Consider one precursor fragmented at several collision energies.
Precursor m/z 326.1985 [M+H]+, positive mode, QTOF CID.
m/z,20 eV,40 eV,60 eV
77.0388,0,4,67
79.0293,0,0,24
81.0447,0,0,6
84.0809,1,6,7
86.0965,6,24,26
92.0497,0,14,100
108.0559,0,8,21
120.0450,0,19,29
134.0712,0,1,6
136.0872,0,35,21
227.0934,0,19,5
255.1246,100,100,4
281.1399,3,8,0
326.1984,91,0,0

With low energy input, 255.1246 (C14H15N4O+) is the prominent product ion; with high energy input, 92.0497 (C6H6N+) is.
- Major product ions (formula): 255.1246 C14H15N4O+; 227.0934 C12H11N4O+; 136.0872 C7H10N3+; 120.0450 C7H6NO+; 108.0559 C5H6N3+; 92.0497 C6H6N+; 86.0965 C5H12N+; 79.0293 C4H3N2+
- Empirical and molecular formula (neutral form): C18H23N5O
- Molecular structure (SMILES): CCN1CCCN(c2ccc(C(=O)Nc3ccccc3)nn2)CC1
